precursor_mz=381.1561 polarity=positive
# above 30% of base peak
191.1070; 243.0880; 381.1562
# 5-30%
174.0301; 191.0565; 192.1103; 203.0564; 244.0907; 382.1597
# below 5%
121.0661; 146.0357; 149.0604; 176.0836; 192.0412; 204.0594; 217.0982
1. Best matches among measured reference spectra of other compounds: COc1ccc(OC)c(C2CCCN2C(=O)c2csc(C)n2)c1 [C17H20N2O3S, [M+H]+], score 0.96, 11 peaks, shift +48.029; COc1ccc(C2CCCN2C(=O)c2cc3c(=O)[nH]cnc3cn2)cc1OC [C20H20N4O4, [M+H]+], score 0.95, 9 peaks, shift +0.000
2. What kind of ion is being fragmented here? [M+H]+
3. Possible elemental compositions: C20H20N4O4 (+1.0 ppm), C15H29ClF3O3P (-1.8 ppm), C19H24O8 (+4.5 ppm), C14H24F4O7 (+7.9 ppm), C11H23F3N4O7 (-8.1 ppm); 109 CHNOPSFCl formulas within 10 ppm
4. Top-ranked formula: C20H20N4O4
5. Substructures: amide, methoxy, benzene ring, pyridine, pyrrolidine, pyrimidine
6. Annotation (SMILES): c1(OC)ccc(OC)c(C2CCCN2C(=O)c2cc3c(=O)[nH]cnc3cn2)c1
7. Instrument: Bruker timsTOF Pro 2
8. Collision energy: 20 eV
9. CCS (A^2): 184.1
